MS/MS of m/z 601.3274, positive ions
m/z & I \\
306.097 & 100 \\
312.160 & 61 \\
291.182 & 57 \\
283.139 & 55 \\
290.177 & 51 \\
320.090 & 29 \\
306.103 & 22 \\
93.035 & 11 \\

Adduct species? [2M+Na]+
Formula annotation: C17H23NO3
Q: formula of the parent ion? C34H46N2NaO6+
Any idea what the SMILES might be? CC(NC(=O)C1CCCC1)C(Cc1ccccc1)C(=O)O
Identity: 2-benzyl-3-(cyclopentylformamido)butanoic acid
Instrument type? Bruker timsTOF Pro 2
Energy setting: 20 eV
Collision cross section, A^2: 286.5
